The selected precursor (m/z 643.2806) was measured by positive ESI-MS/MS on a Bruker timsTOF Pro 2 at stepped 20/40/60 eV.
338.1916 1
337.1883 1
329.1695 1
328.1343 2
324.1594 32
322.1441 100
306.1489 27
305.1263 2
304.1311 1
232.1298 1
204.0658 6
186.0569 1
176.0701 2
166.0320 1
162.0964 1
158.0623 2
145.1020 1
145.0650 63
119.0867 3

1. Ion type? [2M+H]+
2. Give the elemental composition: C20H19NO3
3. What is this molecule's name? rac-(1R,2R)-2-[4-(2,3-dihydro-1H-indene-5-amido)phenyl]cyclopropane-1-carboxylic acid
4. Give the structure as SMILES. O=C(Nc1ccc(C2CC2C(=O)O)cc1)c1ccc2c(c1)CCC2
